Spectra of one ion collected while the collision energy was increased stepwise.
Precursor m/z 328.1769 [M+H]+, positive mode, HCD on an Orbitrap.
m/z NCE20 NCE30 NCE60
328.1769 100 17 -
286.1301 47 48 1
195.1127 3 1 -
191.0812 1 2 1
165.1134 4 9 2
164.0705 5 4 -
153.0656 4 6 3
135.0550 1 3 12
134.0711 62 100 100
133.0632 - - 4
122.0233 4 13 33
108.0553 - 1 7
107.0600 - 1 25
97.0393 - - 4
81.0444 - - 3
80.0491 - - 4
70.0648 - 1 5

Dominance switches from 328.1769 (C17H22N5O2+) to 134.0711 (C7H8N3+) across the collision energy range.
Write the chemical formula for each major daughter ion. 286.1301 C14H16N5O2+, 135.0550 C7H7N2O+, 134.0711 C7H8N3+, 122.0233 C6H4NO2+, 107.0600 C6H7N2+. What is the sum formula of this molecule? C17H21N5O2. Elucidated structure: CC(C)Oc1ccc(C(=O)N(C)C2CN(c3cnccn3)C2)cn1.
